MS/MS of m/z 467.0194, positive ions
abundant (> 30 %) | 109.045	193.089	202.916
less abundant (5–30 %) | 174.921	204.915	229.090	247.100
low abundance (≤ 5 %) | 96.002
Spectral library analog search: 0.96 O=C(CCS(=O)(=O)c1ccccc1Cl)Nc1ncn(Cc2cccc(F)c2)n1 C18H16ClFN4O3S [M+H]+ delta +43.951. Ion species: [M+H]+. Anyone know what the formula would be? C18H16BrFN4O3S. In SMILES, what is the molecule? O=C(CCS(=O)(=O)c1ccc(Br)cc1)Nc1ncn(Cc2cccc(F)c2)n1. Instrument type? Bruker timsTOF Pro 2. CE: 40 eV. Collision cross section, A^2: 205.7.
